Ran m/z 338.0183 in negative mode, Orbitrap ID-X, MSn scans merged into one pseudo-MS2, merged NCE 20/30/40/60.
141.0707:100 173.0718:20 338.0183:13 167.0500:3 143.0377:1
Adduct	[M-H]-
Neutral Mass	339.0259
Formula	C18H14BrNO
Fragments	167.0500 C12H7O-; 141.0707 C11H9-
Smiles	O=C(Cc1ccc2ccccc2c1)Nc1cccc(Br)c1
Name	N-(3-bromophenyl)-2-(2-naphthyl)acetamide
